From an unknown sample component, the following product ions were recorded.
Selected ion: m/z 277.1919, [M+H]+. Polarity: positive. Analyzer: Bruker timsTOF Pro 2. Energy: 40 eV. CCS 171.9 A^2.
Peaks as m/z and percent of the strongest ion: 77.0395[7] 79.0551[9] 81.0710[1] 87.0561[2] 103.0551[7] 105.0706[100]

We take [M+H]+, so the intact neutral weighs 277.1919 - 1.0073 = 276.1846 Da.
How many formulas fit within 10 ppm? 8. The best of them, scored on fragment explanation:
C9H24N8S +0.6 ppm, 8%
C13H25FN2O3 -1.1 ppm, 100%
C16H24N2O2 +3.1 ppm, 100%
C9H21FN8O +8.6 ppm, 100%
Parsimony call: C16H24N2O2 (+3.1 ppm, RDBE 6) beats C13H25FN2O3, which covers the fragments equally but needs more heteroatom kinds.
Product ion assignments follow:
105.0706 C8H9+, loss of C8H16N2O2
103.0551 C8H7+, loss of C8H18N2O2
79.0551 C6H7+, loss of C10H18N2O2
77.0395 C6H5+, loss of C10H20N2O2; phenyl
Product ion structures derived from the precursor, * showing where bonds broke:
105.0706 *C(C)c1ccccc1
103.0551 *C(C)c1ccccc1
79.0551 *c1ccccc1
77.0395 *c1ccccc1
Identification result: 2-{[1-(oxolan-3-yl)ethyl]amino}-N-(1-phenylethyl)acetamide (C16H24N2O2) with SMILES CC(NC(=O)CNC(C)C1CCOC1)c1ccccc1.
